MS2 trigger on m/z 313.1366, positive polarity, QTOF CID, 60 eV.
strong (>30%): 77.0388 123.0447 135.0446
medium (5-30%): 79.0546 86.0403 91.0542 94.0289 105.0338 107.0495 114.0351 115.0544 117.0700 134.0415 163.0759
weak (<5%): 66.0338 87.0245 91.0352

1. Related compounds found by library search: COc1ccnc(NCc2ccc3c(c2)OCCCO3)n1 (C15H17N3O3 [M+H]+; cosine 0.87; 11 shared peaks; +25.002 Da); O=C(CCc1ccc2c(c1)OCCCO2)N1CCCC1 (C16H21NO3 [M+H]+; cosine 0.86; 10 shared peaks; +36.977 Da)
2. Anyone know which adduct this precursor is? [M+H]+
3. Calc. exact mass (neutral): 312.1285
4. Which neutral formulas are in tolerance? C8H18F2N8OS (+0.3 ppm), C15H18F2N2O3 (+2.5 ppm), C10H19ClF2N6O (+5.2 ppm), C13H26FO3PS (-10.0 ppm); 40 CHNOPSFCl formulas within 10 ppm
5. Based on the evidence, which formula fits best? C15H18F2N2O3
6. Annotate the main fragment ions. 135.0446 C8H7O2+; 134.0415 C5H6F2NO+; 114.0351 C5H5FNO+; 105.0338 C7H5O+; 94.0289 C5H4NO+; 86.0403 C4H5FN+; 79.0546 C6H7+; 77.0388 C6H5+
7. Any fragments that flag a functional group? 107.0495 = hydroxybenzyl, 91.0542 = benzyl/tropylium, 77.0388 = phenyl
8. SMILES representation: O=C(NCc1ccc2c(c1)OCCCO2)N1CCC(F)(F)C1
